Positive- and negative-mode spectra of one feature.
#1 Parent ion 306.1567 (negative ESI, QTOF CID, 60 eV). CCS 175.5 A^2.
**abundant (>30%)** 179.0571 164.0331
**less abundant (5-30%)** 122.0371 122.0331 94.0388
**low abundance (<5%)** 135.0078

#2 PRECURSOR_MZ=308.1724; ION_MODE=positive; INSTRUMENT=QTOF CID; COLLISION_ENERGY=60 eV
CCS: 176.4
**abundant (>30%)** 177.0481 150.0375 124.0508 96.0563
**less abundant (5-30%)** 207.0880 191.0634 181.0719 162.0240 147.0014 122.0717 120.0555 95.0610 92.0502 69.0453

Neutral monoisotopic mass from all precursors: 307.1640 from 306.1567 as [M-H]-; 307.1651 from 308.1724 as [M+H]+.
Which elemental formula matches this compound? C14H21N5O3. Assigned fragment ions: from the [M-H]- precursor, 179.0571 C7H7N4O2-. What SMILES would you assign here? CC(C(=O)NC(C)(C)C)n1cnc2c1c(=O)n(C)c(=O)n2C.
